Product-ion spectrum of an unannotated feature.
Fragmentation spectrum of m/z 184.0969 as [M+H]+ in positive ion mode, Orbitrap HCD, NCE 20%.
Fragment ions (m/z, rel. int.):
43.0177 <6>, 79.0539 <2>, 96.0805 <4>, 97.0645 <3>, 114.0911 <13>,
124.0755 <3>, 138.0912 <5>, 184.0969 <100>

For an [M+H]+ ion, the uncharged species has mass 184.0969 - 1.0073 = 183.0896 Da.
Q: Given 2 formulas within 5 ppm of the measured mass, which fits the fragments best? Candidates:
C9H13NO3 +0.4 ppm, 100%
C7H15F2NS +1.6 ppm, 0%
m/z 43.0177 -> C2H3O+ (from C9H13NO3); no match within C7H15F2NS.
best_formula=C9H13NO3 ppm_error=+0.4 rdbe=4
Sub-formulas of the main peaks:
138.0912 C8H12NO+, loss of formic acid (or H2O + CO) (CH2O2)
96.0805 C6H10N+, loss of C3H4O3
43.0177 C2H3O+, loss of C7H11NO2
The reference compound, CCC(C(=O)O)c1c(C)noc1C, has the formula C9H13NO3.
